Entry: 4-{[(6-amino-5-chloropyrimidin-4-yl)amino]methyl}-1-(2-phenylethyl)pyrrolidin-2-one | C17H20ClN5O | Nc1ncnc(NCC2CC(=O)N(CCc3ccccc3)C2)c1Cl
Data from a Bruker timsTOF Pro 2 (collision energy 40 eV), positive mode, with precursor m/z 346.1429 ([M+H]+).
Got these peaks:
strong (>30%): 105.0705 197.0596 346.1438 157.0280
medium (5-30%): 225.0536 202.1233 79.0544 302.1064
CCS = 173.9
